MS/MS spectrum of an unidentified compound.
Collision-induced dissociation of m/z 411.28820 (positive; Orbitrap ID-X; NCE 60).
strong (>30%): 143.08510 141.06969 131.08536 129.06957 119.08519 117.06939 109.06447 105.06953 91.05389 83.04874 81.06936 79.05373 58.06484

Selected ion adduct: [M+H]+
Exact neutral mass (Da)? 410.2821
What's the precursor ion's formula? C27H39O3+
Note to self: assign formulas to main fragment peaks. 143.08510 C11H11+, 131.08536 C10H11+, 117.06939 C9H9+, 109.06447 C7H9O+, 105.06953 C8H9+, 91.05389 C7H7+, 83.04874 C5H7O+, 79.05373 C6H7+
Assign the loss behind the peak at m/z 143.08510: C16H28O3
Provide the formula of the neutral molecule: C27H38O3
Compound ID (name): norethisteroneenanthate
Structural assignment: C#CC1(OC(=O)CCCCCC)CCC2C3CCC4=CC(=O)CCC4C3CCC21C
